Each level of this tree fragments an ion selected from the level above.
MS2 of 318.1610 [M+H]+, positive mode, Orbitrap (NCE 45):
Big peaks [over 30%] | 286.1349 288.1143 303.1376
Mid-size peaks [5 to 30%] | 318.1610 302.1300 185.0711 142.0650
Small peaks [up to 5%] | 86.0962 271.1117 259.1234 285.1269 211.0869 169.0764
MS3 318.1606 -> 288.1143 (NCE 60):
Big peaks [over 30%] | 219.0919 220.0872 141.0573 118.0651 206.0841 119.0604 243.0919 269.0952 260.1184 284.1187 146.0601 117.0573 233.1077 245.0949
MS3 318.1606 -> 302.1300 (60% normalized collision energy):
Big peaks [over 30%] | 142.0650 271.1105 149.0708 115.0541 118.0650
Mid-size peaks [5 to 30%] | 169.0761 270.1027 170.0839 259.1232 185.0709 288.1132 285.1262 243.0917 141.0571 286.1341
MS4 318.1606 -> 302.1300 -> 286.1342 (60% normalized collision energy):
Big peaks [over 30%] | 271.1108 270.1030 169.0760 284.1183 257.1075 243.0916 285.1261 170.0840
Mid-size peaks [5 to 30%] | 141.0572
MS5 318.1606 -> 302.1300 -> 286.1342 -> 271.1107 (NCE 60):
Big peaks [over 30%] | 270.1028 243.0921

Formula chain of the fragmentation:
C20H20N3O+ -(C2H6)-> C18H14N3O+
C20H20N3O+ -(CH4)-> C19H16N3O+ -(O)-> C19H16N3+ -(CH3)-> C18H13N3+
1. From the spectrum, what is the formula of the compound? C20H19N3O
2. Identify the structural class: Substituted pyrroles
3. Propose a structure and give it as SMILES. O(C)c1cc(=C2C=c3ccccc3=N2)[nH]c1=Cc1[nH]c(C)cc1C
4. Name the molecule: Obatoclax
